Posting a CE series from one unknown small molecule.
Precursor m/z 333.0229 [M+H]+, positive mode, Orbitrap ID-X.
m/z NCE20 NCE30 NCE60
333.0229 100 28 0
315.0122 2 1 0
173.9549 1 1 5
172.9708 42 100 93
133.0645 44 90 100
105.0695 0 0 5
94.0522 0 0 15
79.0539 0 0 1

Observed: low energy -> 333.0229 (C15H14BrN2O2+) base peak; high energy -> 133.0645 (C9H9O+) base peak.
What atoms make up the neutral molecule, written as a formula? C15H13BrN2O2. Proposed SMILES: O=C(Cc1ccc2c(c1)CCO2)Nc1ccc(Br)cn1.
